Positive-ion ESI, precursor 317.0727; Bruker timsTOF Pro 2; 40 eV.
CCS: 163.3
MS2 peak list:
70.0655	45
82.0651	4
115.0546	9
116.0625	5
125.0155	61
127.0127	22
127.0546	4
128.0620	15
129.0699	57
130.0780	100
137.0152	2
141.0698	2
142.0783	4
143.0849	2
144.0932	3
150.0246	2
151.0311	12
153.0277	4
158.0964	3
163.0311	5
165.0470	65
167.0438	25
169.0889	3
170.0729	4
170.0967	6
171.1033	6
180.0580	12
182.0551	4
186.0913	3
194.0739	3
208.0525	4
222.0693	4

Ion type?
[M+H]+
Top-ranked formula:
C13H17ClN2O3S
Notes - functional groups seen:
amide; sulfonamide; benzene ring; pyrrolidine; aryl chloride
Structure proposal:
CNS(=O)(=O)CC(=O)N1CCCC1c1ccccc1Cl
Compound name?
2-[2-(2-chlorophenyl)pyrrolidin-1-yl]-N-methyl-2-oxoethane-1-sulfonamide
